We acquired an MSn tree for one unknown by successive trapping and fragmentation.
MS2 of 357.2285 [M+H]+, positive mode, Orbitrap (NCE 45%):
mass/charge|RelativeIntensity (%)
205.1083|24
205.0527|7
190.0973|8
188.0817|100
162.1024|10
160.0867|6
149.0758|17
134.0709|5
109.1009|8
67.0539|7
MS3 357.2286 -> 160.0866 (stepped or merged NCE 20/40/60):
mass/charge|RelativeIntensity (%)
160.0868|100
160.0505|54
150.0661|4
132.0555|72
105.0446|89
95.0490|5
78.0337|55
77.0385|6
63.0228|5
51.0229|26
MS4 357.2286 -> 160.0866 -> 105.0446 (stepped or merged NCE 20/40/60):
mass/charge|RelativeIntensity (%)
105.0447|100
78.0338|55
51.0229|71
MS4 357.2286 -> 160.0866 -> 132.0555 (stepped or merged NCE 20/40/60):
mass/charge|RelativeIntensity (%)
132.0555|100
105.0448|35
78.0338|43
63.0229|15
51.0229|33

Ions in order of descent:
C20H29N4O2+ -(C11H19NO2)-> C9H10N3+ -(C3H5N)-> C6H5N2+
C20H29N4O2+ -(C11H19NO2)-> C9H10N3+ -(C2H4)-> C7H6N3+
Formula: C20H28N4O2
Smiles: CCn1ncc2cc(C(=O)NC3CCC4(CCOCC4)CC3)c(C)nc21
